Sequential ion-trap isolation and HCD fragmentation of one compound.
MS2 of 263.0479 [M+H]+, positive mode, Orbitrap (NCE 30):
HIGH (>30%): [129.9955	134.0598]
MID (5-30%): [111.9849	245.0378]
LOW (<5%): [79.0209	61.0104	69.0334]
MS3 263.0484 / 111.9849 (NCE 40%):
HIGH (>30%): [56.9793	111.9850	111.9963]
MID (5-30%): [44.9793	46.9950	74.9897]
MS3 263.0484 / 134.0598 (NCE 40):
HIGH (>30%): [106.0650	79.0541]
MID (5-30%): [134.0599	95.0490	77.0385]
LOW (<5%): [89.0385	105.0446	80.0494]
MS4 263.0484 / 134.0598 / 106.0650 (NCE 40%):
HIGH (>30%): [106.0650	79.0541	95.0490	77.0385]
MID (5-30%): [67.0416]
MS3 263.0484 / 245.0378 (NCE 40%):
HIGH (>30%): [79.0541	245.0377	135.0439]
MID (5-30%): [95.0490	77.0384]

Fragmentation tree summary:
C12H11N2O3S+, minus C8H9NO2 gives C4H2NOS+
C12H11N2O3S+, minus C4H3NO2S gives C8H8NO+, minus CO gives C7H8N+
C12H11N2O3S+, minus H2O gives C12H9N2O2S+
Q: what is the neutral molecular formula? C12H10N2O3S. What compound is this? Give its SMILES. Cc1cc(NC(=O)c2cscn2)ccc1C(=O)O.
